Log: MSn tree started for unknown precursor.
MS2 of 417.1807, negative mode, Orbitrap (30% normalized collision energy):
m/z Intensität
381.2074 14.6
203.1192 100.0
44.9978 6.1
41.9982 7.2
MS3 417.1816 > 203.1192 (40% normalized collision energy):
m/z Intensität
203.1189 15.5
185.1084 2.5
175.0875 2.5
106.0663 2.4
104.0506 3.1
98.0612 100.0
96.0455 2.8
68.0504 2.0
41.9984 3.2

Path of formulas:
C20H26ClN6O2- -(C8H11ClN4O)-> C12H15N2O-
What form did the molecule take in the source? [M+Cl]-. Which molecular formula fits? C20H26N6O2. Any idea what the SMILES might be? Cc1nnc2n1CC(NC(=O)Nc1cccc(CN3CCCCC3=O)c1)CC2.
